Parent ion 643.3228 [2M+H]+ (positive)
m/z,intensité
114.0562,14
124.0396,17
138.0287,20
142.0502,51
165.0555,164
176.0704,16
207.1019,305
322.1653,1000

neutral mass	321.1576
formula	C17H23NO5
fragments	322.1653 C17H24NO5+; 207.1019 C12H15O3+; 165.0555 C9H9O3+
groups	carboxylic acid; amide; benzene ring; pyrrolidine
smiles	CCCOc1ccc(C(=O)N2CCC(C(=O)O)C2)cc1OCC
name	1-(3-ethoxy-4-propoxybenzoyl)pyrrolidine-3-carboxylic acid
instrument	Bruker timsTOF Pro 2
collision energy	stepped 20/40/60 eV
ccs	247.3
